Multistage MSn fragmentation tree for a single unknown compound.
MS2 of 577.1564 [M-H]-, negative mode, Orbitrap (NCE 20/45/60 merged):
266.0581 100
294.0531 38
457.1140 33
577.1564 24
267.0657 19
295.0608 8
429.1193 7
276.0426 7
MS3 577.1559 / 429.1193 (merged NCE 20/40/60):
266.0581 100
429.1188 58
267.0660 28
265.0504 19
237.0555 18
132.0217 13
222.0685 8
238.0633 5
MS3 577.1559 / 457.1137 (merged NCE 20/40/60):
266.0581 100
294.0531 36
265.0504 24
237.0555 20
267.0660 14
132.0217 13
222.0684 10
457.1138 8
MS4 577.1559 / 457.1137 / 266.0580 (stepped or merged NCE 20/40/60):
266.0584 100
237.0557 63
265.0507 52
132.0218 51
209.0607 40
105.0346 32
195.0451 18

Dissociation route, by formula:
C27H29O14-, minus C5H8O5 gives C22H21O9-
C27H29O14-, minus C4H8O4 gives C23H21O10-, minus C7H11O6 gives C16H10O4-
1. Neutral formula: C27H30O14
2. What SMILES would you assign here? c1cc(OC2OC(CO)C(O)C(O)C2O)ccc1-c1coc2c(C3OC(CO)C(O)C(O)C3O)c(O)ccc2c1=O
